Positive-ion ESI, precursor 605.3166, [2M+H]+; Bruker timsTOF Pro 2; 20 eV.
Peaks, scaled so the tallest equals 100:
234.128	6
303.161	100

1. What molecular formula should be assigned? C16H19FN4O
2. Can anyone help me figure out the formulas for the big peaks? 303.161 C16H20FN4O+; 234.128 C14H17FNO+
3. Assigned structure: Cc1ccc(F)c(C(=O)N2CCC(Cn3cncn3)CC2)c1
